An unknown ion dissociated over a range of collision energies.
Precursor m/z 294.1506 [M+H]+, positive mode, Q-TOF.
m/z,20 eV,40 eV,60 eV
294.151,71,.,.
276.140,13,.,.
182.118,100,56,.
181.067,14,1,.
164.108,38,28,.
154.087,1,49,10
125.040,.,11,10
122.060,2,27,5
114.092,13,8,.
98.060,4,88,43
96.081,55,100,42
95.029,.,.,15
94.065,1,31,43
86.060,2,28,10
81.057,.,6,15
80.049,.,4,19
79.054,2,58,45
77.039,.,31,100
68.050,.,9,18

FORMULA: C16H20FNO3
SMILES: c1(F)ccccc1OCCCC(=O)N1CC(O)C2(CC2)C1
